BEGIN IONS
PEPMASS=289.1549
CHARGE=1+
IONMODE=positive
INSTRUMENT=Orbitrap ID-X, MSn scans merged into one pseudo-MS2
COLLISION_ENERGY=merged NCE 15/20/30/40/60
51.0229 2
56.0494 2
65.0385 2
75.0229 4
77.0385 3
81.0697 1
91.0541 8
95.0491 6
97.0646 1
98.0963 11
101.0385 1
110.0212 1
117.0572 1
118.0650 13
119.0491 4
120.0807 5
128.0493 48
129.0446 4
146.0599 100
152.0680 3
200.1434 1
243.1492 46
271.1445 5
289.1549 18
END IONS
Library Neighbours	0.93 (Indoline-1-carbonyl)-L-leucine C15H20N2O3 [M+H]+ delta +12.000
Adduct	[M+H]+
Neutral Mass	288.1474
Candidate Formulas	C8H22ClFN6O2 (-0.2 ppm), C16H20N2O3 (+0.8 ppm), C13H21FN2O4 (-3.2 ppm), C10H21N6O2P (+4.4 ppm); 12 CHNOPSFCl formulas within 5 ppm
Formula	C16H20N2O3
Groups	carboxylic acid; urea; benzene ring
Smiles	c1ccc2c(c1)CCN2C(=O)NC1(C(=O)O)CCCCC1
